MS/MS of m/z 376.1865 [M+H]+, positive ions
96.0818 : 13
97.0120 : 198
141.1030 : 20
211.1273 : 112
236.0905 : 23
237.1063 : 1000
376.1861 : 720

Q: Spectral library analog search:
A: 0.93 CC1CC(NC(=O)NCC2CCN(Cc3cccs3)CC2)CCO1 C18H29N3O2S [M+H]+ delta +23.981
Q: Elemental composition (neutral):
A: C20H26FN3OS
Q: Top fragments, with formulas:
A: 237.1063 C12H17N2OS+
Q: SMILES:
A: O=C(NCCc1ccccc1F)NCC1CCCN(Cc2cccs2)C1
Q: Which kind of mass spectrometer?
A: Bruker timsTOF Pro 2
Q: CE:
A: 20 eV
Q: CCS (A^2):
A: 188.8
